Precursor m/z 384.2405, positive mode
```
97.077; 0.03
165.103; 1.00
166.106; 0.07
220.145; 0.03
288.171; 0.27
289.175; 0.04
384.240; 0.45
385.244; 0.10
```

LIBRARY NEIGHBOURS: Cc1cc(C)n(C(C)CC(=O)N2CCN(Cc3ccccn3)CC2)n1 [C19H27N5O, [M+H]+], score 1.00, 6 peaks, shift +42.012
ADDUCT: [M+H]+
FORMULA: C21H29N5O2
FRAGMENTS: 288.171 C16H22N3O2+, 165.103 C9H13N2O+
SMILES: Cc1cc(C)n(C(C)CC(=O)N2CCC(CNC(=O)c3ccccn3)CC2)n1
INSTRUMENT: Bruker timsTOF Pro 2
COLLISION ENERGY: 20 eV
CCS: 193.1
